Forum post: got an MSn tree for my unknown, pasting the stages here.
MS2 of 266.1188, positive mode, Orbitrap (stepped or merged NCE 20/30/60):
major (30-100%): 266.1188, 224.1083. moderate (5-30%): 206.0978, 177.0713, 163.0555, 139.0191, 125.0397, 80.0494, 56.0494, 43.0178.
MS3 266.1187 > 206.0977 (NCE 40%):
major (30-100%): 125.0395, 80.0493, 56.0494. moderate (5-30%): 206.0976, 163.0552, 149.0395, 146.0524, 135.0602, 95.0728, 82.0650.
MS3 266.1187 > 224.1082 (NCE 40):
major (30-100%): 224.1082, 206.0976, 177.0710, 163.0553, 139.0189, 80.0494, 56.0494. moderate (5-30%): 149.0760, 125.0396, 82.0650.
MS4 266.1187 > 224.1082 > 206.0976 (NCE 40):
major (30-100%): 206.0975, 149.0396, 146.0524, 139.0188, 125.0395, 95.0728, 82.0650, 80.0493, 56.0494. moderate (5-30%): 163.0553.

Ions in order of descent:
C14H17FNO3+ -(C2H4O2)-> C12H13FNO+
C14H17FNO3+ -(C2H2O)-> C12H15FNO2+ -(H2O)-> C12H13FNO+
Precursor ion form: [M+H]+
Empirical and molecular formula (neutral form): C14H16FNO3
Q: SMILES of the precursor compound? CC(=O)N1CCC(C(=O)c2cc(F)ccc2O)CC1
